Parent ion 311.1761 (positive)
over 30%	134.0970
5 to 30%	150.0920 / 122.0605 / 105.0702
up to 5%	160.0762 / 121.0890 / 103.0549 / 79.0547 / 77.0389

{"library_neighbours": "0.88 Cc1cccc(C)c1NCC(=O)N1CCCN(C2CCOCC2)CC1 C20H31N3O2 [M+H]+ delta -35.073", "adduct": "[M+H]+", "neutral_mass": "310.1681", "candidate_formulas": "C19H22N2O2 (+2.2 ppm), C16H26N2O2S (-8.6 ppm), C13H27ClN2O4 (+9.3 ppm); 25 CHNOPSFCl formulas within 10 ppm", "formula": "C19H22N2O2", "groups": "amide, phenol, aniline nitrogen, benzene ring", "smiles": "Cc1cccc(C)c1NCC(=O)N1CCCc2cccc(O)c21", "instrument": "Bruker timsTOF Pro 2", "collision_energy": "40 eV", "ccs": "175.2"}
